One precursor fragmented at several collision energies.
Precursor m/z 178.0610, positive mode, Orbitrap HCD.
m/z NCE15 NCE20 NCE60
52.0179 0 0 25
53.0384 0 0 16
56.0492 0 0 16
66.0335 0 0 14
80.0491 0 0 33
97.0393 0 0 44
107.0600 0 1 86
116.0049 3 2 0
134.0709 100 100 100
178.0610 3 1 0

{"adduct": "[M+H]+", "fragments": "134.0709 C7H8N3+", "formula": "C8H7N3O2", "smiles": "Cc1cn2ccnc(C(=O)O)c2n1", "name": "2-methylimidazo[1,2-a]pyrazine-8-carboxylic acid"}
